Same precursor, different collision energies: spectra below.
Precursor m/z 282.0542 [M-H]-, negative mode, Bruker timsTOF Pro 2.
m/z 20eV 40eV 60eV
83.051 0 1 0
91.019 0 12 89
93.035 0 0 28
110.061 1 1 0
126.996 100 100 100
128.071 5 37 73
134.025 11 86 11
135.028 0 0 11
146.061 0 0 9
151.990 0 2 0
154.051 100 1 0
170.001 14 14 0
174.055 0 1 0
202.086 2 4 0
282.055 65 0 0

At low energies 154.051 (C7H8NO3-) dominates the spectrum; 126.996 (C6H4ClO-) does so at high energies.
{"formula": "C13H14ClNO4", "smiles": "O=C(NC1CCCC1C(=O)O)c1ccc(O)c(Cl)c1"}
